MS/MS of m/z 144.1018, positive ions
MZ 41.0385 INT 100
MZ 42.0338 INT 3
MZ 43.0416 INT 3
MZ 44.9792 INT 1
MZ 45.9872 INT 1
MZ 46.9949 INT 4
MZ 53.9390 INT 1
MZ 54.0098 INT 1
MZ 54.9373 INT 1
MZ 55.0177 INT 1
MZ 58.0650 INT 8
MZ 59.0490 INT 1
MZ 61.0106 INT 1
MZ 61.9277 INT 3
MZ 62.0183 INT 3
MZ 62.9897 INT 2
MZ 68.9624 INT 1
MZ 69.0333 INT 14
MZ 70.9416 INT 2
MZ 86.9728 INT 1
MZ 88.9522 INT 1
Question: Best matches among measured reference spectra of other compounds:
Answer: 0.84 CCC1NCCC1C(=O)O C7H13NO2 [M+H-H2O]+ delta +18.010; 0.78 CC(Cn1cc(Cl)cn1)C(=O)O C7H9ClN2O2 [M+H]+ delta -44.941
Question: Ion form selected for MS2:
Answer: [M+H]+
Question: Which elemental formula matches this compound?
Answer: C7H13NO2
Question: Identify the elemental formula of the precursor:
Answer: C7H14NO2+
Question: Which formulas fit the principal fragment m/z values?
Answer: 69.0333 C4H5O+, 58.0650 C3H8N+, 41.0385 C3H5+
Question: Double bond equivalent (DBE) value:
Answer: 2
Question: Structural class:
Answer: Organic acids and derivatives > Carboxylic acids and derivatives > Carboxylic acid derivatives
Question: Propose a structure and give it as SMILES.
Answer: C=C(C)C(=O)NCC(C)O
Question: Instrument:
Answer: Orbitrap ID-X
Question: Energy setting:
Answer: NCE 60
